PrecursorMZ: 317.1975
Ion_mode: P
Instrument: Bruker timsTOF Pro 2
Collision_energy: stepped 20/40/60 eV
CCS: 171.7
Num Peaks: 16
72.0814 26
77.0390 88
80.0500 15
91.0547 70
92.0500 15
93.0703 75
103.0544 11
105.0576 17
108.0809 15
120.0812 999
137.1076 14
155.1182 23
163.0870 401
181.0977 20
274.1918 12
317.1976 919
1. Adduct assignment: [M+H]+
2. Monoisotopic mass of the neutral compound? 316.1899
3. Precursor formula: C17H25N4O2+
4. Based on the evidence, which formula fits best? C17H24N4O2
5. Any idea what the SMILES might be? Cc1cc(C)c(CNC(=O)NCC2CC(=O)N(C3CC3)C2)cn1
